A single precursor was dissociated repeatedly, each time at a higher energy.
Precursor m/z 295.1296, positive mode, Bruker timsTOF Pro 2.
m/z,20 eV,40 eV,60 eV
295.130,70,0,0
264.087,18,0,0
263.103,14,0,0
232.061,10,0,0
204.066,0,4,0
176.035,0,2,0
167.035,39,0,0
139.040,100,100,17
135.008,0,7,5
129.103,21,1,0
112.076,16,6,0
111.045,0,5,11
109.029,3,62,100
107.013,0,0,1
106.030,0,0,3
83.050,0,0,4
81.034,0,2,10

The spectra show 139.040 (C7H7O3+) as the strongest signal at low energy, with 109.029 (C6H5O2+) taking its place at high energy.
Adduct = [M+H]+
Formula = C14H18N2O5
Smiles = COC(=O)Cc1occc1C(=O)NC1CCC(=O)N(C)C1
Name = methyl 2-{3-[(1-methyl-6-oxopiperidin-3-yl)carbamoyl]furan-2-yl}acetate
